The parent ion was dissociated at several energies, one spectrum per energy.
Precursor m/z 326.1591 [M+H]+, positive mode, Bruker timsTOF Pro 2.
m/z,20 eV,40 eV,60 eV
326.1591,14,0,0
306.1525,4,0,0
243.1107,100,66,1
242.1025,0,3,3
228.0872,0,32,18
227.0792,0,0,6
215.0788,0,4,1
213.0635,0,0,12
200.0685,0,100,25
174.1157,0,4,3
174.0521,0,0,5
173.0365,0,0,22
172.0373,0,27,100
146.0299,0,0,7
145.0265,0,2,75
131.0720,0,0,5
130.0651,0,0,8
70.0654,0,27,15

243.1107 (C12H14F3N2+) rules the low-energy spectrum, and 172.0373 (C8H5F3N+) rules the high-energy one.
1. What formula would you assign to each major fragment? 243.1107 C12H14F3N2+, 228.0872 C11H11F3N2+, 213.0635 C10H8F3N2+, 200.0685 C10H9F3N+, 172.0373 C8H5F3N+, 145.0265 C7H4F3+, 70.0654 C4H8N+
2. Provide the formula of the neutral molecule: C15H18F3N5
3. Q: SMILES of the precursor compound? n1ncn(C)c1CN1CCN(c2ccc(C(F)(F)F)cc2)CC1
